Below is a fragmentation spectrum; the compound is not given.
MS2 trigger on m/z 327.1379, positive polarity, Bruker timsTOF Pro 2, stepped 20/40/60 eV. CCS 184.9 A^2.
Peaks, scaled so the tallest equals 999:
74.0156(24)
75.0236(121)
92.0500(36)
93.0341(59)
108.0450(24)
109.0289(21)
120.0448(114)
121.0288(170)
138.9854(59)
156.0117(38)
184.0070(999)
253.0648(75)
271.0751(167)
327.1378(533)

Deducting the [M+H]+ adduct from the precursor gives 327.1379 - 1.0073 = 326.1306 Da.
Formula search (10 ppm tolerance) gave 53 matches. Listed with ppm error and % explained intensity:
C13H16F2N6O2 +1.1 ppm, 97%
C15H22N2O4S +1.8 ppm, 100%
C16H15FN6O +4.6 ppm, 97%
No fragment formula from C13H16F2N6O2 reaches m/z 138.9854, yet C15H22N2O4S explains it as C6H3O2S+.
The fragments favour C15H22N2O4S (+1.8 ppm; RDBE 6).
Peak-by-peak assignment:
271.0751 C11H15N2O4S+, loss of butene (C4H8)
253.0648 C11H13N2O3S+, loss of C4H10O
184.0070 C7H6NO3S+, loss of C8H17NO
120.0448 C7H6NO+, loss of C8H17NO3S
75.0236 C6H3+, loss of C9H20N2O4S
Proposed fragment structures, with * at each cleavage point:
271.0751 *OC1CCN(C(=O)c2ccc(S(N)(=O)=O)cc2)C1
253.0648 *C1CCN(C(=O)c2ccc(S(N)(=O)=O)cc2)C1
184.0070 *C(=O)c1ccc(S(N)(=O)=O)cc1
75.0236 *c1ccc(*)cc1
Record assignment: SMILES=CC(C)COC1CCN(C(=O)c2ccc(S(N)(=O)=O)cc2)C1; formula=C15H22N2O4S
